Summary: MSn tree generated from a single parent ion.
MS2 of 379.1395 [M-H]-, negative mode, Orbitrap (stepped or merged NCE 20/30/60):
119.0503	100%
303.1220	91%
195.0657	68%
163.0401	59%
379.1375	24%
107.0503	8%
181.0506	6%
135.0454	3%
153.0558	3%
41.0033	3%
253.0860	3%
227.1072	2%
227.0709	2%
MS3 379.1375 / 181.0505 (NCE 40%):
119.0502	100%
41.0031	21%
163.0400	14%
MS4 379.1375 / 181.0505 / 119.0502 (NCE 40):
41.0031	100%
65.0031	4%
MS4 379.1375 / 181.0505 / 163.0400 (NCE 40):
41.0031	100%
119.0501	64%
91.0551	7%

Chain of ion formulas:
C19H23O8-, minus C10H14O4 gives C9H9O4-, minus CH2O3 gives C8H7O-
C19H23O8-, minus C10H14O4 gives C9H9O4-, minus H2O gives C9H7O3-
Formula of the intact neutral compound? C19H24O8. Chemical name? methyl 2-(4,5-dihydroxy-6-methoxy-3,6-dimethyl-2-oxocyclohex-3-en-1-yl)oxy-4-hydroxy-3,6-dimethylbenzoate. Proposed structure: COC(=O)c1c(C)cc(O)c(C)c1OC1C(=O)C(C)=C(O)C(O)C1(C)OC. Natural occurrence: Penicillium roseopurpureum.
